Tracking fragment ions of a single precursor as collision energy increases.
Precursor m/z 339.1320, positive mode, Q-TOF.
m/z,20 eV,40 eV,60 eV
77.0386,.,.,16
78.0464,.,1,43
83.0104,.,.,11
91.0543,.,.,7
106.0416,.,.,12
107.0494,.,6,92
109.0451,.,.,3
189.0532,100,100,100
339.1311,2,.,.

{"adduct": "[M+H]+", "fragments": "189.0532 C9H8F3O+, 107.0494 C7H7O+, 106.0416 C7H6O+, 83.0104 C2H2F3+, 78.0464 C6H6+, 77.0386 C6H5+", "formula": "C17H17F3N2O2", "smiles": "NC(=O)C(NCc1ccc(OCC(F)(F)F)cc1)c1ccccc1"}
